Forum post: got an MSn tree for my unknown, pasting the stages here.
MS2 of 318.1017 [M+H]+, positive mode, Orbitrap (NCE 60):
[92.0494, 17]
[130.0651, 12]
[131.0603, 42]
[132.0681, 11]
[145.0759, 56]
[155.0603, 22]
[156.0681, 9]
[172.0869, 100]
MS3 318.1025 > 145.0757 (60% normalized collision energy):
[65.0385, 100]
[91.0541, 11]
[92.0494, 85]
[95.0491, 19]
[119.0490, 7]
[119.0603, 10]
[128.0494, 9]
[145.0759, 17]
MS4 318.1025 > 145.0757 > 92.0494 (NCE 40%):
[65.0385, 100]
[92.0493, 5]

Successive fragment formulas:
C14H16N5O2S+ -(C5H7N3O2S)-> C9H9N2+ -(C3H3N)-> C6H6N+
1. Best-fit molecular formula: C14H15N5O2S
2. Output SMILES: Cc1cc(NS(=O)(=O)c2cnn(C)c2)n(-c2ccccc2)n1
